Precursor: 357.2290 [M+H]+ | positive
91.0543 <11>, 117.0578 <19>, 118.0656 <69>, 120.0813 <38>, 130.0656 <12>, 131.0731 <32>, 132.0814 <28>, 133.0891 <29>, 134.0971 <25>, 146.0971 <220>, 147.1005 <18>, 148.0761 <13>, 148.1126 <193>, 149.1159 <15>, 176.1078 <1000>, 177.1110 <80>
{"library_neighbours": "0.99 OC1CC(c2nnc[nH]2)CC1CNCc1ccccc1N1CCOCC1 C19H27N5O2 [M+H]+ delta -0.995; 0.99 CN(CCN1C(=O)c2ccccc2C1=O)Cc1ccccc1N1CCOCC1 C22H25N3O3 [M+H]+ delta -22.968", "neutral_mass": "356.2212", "formula": "C20H28N4O2", "precursor_ion": "C20H29N4O2+", "fragments": "176.1078 C11H14NO+; 148.1126 C10H14N+; 146.0971 C10H12N+; 131.0731 C9H9N+; 120.0813 C8H10N+; 118.0656 C8H8N+", "rdbe": "9", "smiles": "OC1CC(Cn2cccn2)CC1NCc1ccccc1N1CCOCC1", "instrument": "Bruker timsTOF Pro 2", "collision_energy": "40 eV", "ccs": "179.8"}
